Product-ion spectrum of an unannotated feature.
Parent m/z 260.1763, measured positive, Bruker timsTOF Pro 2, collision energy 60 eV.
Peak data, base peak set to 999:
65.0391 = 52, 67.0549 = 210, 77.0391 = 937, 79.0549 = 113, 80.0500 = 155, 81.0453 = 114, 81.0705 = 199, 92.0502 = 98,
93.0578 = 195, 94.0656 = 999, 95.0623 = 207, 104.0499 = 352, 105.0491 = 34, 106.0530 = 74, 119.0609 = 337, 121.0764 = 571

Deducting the [M+H]+ adduct from the precursor gives 260.1763 - 1.0073 = 259.1690 Da.
6 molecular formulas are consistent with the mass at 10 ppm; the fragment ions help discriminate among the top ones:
C15H21N3O +2.2 ppm, 95%
C12H22FN3O2 -2.2 ppm, 44%
C13H26NO2P -4.2 ppm, 46%
C8H18FN9 +8.1 ppm, 80%
Final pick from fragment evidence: C15H21N3O, at +2.2 ppm, RDBE 7.
My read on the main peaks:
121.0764 C7H9N2+, loss of C8H13NO
119.0609 C7H7N2+, loss of C8H15NO
104.0499 C7H6N+, loss of C8H16N2O
94.0656 C6H8N+, loss of C9H14N2O
77.0391 C6H5+, loss of C9H17N3O
Bond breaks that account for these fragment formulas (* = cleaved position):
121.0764 *C1CCc2[nH]cnc2C1
119.0609 *C1CCc2[nH]cnc2C1
What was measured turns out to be O=C(CC1CCC2CC12)NC1CCc2[nH]cnc2C1, i.e. C15H21N3O.
